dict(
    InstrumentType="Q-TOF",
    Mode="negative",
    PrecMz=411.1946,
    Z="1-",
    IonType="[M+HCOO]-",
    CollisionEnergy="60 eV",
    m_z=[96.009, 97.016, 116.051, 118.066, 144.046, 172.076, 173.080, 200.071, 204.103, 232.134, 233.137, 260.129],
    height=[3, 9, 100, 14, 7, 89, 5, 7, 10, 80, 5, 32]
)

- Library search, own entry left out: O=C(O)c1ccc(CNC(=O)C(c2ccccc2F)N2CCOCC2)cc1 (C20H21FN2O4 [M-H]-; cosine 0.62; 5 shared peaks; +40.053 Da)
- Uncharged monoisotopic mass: 366.1943
- Best-fit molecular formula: C22H26N2O3
- Formula, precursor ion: C23H27N2O5-
- Connectivity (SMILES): CC(C)OCc1ccc(CNC(=O)C2CC(=O)N(c3ccccc3)C2)cc1
